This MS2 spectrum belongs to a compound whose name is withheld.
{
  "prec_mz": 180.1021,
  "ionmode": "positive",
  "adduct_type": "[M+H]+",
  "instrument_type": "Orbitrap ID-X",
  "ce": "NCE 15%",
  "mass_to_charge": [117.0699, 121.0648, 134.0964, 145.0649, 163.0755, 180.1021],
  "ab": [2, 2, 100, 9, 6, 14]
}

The [M+H]+ assignment implies a neutral mass of 180.1021 - 1.0073 = 179.0948 Da.
Unique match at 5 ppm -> C10H13NO2 (+1.1 ppm, RDBE = 5)
My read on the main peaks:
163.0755 C10H11O2+, loss of ammonia (H3N)
145.0649 C10H9O+, loss of H5NO
134.0964 C9H12N+, loss of formic acid (or H2O + CO) (CH2O2)
Substructures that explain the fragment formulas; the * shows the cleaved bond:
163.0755 *C(Cc1cccc(C)c1)C(=O)O
145.0649 *C(=O)C(*)Cc1cccc(C)c1
134.0964 *C(N)Cc1cccc(C)c1
Thus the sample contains 3-Methyl-L-phenylalanine (C10H13NO2), drawn as Cc1cccc(CC(N)C(=O)O)c1.
